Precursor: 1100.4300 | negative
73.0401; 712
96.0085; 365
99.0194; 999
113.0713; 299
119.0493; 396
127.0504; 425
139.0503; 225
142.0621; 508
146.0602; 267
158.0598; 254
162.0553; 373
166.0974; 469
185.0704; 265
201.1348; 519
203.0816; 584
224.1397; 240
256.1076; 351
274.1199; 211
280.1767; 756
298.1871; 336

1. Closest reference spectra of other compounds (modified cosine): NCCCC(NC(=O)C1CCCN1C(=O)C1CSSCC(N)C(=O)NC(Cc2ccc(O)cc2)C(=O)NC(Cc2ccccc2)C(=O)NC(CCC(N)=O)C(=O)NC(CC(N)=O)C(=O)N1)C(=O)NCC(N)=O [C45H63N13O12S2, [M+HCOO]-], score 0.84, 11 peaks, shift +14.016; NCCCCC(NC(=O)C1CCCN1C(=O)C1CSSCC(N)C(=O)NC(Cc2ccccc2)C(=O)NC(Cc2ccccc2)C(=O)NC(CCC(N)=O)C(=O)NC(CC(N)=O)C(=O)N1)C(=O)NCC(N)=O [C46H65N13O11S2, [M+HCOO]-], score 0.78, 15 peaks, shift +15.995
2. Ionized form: [M+HCOO]-
3. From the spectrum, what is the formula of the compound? C46H65N13O12S2
4. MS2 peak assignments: 201.1348 C8H17N4O2-; 99.0194 C3H3N2O2-; 73.0401 C2H5N2O-
5. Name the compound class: Organic acids and derivatives > Carboxylic acids and derivatives > Amino acids, peptides, and analogues
6. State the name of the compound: Lypressin
7. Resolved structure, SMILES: NCCCCC(NC(=O)C1CCCN1C(=O)C1CSSCC(N)C(=O)NC(Cc2ccc(O)cc2)C(=O)NC(Cc2ccccc2)C(=O)NC(CCC(N)=O)C(=O)NC(CC(N)=O)C(=O)N1)C(=O)NCC(N)=O
8. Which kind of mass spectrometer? Orbitrap ID-X
9. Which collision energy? NCE 15/20/60 merged
